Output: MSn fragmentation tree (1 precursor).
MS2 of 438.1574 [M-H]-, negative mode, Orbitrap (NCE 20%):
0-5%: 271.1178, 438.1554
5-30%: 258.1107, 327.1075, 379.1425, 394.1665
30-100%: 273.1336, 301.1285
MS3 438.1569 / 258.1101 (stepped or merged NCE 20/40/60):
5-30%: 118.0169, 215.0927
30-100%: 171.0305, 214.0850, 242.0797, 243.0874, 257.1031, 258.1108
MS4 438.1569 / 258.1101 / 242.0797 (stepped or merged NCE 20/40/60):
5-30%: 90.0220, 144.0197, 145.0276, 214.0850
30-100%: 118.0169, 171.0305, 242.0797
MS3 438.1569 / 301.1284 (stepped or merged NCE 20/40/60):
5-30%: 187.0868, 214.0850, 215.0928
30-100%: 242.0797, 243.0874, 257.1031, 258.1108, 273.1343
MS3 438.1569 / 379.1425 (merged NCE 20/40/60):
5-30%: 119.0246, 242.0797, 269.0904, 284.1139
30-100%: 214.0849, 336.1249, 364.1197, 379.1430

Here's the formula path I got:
C22H21FN5O4-, minus C7H4FNO gives C15H17N4O3-
Question: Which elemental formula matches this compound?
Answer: C22H22FN5O4
Question: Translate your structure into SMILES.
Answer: O=c1n(CC(=O)Nc2ccc(F)cc2)c2cc(OC)c(OC)cc2c2nc(CCC)nn12
